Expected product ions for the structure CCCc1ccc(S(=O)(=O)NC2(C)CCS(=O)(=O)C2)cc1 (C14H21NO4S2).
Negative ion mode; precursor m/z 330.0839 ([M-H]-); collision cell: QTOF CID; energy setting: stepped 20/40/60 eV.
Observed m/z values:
peak_mz:63.9627, intensity:213
peak_mz:78.9861, intensity:613
peak_mz:198.0599, intensity:203
peak_mz:238.0911, intensity:25
peak_mz:250.0918, intensity:37
peak_mz:266.1225, intensity:80
peak_mz:330.0845, intensity:1000
CCS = 177.9
